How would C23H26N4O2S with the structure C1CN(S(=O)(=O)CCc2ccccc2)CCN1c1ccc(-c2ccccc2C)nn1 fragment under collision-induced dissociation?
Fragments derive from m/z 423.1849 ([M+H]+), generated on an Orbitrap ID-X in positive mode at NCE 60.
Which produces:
79.0537 (8, C6H7+), 83.0599 (8, C4H7N2+), 84.0677 (8, C4H8N2+), 103.0537 (7, C8H7+), 105.0694 (83, C8H9+), 130.0647 (7), 144.0804 (7), 169.0756 (15), 171.0914 (12, C11H11N2+), 184.0865 (7, C11H10N3+), 186.1023 (100, C11H12N3+), 198.1023 (61, C12H12N3+), 210.1024 (12, C13H12N3+), 212.1183 (50, C13H14N3+), 213.1259 (6, C13H15N3+), 224.1184 (56, C14H14N3+), 225.1260 (10), 226.1340 (21, C14H16N3+), 253.1449 (22, C15H17N4+), 255.1606 (15, C15H19N4+)
